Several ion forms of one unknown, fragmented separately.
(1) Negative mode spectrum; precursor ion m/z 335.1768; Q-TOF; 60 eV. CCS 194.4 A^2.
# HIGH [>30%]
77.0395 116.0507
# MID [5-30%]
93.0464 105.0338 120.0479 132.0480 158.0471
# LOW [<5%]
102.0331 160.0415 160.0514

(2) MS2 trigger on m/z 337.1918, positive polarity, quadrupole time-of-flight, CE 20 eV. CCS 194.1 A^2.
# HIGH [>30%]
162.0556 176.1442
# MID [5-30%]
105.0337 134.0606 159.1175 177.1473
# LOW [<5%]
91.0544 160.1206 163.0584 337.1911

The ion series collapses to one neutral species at 336.1841 from 335.1768 as [M-H]-, 336.1845 from 337.1918 as [M+H]+.
1. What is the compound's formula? C21H24N2O2
2. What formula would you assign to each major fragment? from the [M-H]- precursor, 158.0471 C9H6N2O-; 116.0507 C8H6N-; 105.0338 C7H5O-; 93.0464 C5H5N2-; 77.0395 C6H5-
3. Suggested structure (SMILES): O=C(CNC(=O)c1ccccc1)NC1CCC(c2ccccc2)CC1
